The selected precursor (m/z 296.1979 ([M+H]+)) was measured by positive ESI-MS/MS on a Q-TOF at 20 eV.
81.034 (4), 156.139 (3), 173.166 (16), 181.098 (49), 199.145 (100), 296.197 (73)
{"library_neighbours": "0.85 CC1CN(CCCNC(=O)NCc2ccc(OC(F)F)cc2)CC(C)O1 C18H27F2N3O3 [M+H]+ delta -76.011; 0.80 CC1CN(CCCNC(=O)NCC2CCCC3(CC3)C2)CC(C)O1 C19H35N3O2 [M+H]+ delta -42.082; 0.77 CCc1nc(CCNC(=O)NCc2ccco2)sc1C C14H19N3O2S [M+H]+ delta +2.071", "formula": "C15H25N3O3", "fragments": "199.145 C10H19N2O2+; 181.098 C9H13N2O2+; 173.166 C9H21N2O+; 156.139 C9H18NO+; 81.034 C5H5O+", "smiles": "CC1CN(CCCNC(=O)NCc2ccco2)CC(C)O1"}
